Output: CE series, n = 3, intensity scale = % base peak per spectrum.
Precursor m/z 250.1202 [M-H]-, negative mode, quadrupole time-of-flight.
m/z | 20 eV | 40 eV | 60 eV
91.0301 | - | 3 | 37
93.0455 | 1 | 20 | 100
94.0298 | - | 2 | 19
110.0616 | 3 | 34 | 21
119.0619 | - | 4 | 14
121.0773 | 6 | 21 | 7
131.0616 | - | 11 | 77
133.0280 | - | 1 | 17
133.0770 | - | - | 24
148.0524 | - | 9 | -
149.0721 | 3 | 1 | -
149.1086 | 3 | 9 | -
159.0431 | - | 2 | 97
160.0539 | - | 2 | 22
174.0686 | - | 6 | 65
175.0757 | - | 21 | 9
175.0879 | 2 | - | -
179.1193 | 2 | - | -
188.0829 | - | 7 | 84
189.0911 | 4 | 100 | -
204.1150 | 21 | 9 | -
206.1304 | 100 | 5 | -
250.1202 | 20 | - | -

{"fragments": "206.1304 C11H16N3O-; 204.1150 C11H14N3O-; 188.0829 C10H10N3O-; 174.0686 C9H8N3O-; 160.0539 C8H6N3O-; 133.0770 C8H9N2-; 131.0616 C8H7N2-; 121.0773 C7H9N2-", "formula": "C12H17N3O3", "smiles": "CC(C)c1ncncc1C(=O)N(C)C(C)C(=O)O"}
